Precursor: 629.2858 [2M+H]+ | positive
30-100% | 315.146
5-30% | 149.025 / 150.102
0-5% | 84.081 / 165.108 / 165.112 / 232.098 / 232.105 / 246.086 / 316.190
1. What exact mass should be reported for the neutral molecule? 314.1379
2. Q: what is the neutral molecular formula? C16H18N4O3
3. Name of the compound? 1-(1,3-dioxaindane-4-carbonyl)-2-(5-methyl-1H-1,2,4-triazol-3-yl)piperidine
4. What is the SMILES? O1COc2cccc(C(=O)N3CCCCC3c3n[nH]c(C)n3)c21
5. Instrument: Bruker timsTOF Pro 2
6. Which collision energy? stepped 20/40/60 eV
7. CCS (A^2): 251.8
